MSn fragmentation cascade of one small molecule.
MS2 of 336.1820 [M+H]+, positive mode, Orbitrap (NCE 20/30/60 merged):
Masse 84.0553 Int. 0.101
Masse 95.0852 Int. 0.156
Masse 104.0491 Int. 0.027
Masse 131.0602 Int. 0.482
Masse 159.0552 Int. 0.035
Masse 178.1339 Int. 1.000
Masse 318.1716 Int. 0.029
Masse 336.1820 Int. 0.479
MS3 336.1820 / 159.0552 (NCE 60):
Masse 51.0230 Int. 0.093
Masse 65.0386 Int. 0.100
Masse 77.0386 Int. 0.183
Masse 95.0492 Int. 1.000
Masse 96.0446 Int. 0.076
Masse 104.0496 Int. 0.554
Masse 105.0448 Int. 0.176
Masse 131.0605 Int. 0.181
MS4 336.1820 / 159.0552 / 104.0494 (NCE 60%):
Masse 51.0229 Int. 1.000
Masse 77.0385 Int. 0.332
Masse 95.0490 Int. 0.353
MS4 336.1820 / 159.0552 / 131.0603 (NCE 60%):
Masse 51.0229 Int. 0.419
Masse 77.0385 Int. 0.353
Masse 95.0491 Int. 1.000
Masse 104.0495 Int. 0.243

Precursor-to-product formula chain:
C19H22N5O+, minus C10H15N3 gives C9H7N2O+, minus C2HNO gives C7H6N+
C19H22N5O+, minus C10H15N3 gives C9H7N2O+, minus CO gives C8H7N2+
{"formula": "C19H21N5O", "smiles": "O=C(Cc1[nH]nc2ccccc12)Nc1cc(C2CC3CCC2C3)[nH]n1"}
